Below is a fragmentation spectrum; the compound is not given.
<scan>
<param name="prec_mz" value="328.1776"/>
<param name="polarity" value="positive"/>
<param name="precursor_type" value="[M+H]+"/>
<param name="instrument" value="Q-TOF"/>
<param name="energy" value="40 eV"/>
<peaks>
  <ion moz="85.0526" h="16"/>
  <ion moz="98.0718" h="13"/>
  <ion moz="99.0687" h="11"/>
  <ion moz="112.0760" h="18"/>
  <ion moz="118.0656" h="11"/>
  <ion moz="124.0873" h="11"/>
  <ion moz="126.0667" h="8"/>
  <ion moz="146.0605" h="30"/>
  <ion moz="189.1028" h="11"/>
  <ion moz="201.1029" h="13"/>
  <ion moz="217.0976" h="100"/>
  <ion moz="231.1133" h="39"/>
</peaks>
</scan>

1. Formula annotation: C17H21N5O2
2. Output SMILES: CCn1cnnc1C1CN(CCOc2ccc(C#N)cc2)CCO1
3. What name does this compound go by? 4-{2-[2-(4-ethyl-4H-1,2,4-triazol-3-yl)morpholin-4-yl]ethoxy}benzonitrile
